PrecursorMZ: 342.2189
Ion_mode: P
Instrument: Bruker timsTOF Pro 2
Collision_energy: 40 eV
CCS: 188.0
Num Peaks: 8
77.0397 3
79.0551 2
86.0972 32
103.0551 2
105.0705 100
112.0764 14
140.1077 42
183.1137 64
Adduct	[M+H]+
Formula	C20H27N3O2
Fragments	183.1137 C9H15N2O2+; 140.1077 C8H14NO+; 105.0705 C8H9+
Rdbe	9
Groups	amide, urea, benzene ring, piperidine, alkyne
Smiles	C(#C)CN(Cc1ccc(C)cc1)C(=O)NCCC(=O)N1CCCCC1
